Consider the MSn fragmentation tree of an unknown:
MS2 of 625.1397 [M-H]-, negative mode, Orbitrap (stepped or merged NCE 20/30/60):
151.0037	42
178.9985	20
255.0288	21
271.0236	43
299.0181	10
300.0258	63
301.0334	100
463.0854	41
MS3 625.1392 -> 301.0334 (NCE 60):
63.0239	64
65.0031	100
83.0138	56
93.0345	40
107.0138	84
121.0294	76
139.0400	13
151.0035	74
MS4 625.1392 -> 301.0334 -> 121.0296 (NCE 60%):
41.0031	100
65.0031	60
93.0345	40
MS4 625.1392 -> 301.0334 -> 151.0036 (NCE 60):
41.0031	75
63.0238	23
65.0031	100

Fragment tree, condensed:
C27H29O17- -(C12H20O10)-> C15H9O7- -(C8H4O5)-> C7H5O2-
formula	C27H30O17
smiles	O=c1c(OC2OC(CO)C(O)C(O)C2O)c(-c2ccc(OC3OC(CO)C(O)C(O)C3O)c(O)c2)oc2cc(O)cc(O)c12
name	Quercetin 3,4'-diglucoside
